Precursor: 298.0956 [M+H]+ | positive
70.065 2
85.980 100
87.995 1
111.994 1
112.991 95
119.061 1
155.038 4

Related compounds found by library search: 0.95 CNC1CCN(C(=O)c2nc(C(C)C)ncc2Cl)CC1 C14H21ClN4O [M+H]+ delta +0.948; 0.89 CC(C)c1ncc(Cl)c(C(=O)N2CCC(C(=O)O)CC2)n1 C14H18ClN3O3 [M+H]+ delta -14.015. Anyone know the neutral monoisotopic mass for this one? 297.0880. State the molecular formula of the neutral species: C13H16ClN3O3. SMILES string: CC(C)c1ncc(Cl)c(C(=O)N2CCCC2C(=O)O)n1. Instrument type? Bruker timsTOF Pro 2. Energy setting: 60 eV. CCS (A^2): 161.7.
